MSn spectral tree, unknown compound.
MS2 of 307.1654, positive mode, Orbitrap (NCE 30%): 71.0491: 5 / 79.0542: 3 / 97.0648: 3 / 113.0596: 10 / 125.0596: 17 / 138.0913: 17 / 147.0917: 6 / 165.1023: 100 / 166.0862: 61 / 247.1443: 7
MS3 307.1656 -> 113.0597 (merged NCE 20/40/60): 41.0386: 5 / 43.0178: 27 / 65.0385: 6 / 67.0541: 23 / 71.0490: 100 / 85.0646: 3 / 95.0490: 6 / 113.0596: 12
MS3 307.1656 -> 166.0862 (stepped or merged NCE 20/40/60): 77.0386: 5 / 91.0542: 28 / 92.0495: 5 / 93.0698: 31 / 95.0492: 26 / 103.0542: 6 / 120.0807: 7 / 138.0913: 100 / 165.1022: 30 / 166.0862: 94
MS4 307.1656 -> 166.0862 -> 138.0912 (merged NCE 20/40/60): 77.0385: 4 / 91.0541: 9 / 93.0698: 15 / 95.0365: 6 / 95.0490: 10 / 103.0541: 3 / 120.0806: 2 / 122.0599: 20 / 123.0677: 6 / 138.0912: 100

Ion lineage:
C16H23N2O4+ -(C10H14N2O2)-> C6H9O2+
{"adduct": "[M+H]+", "formula": "C16H22N2O4", "smiles": "CC(C)c1ccc(C(=O)NC2(CC(=O)O)CCOCC2)nc1"}
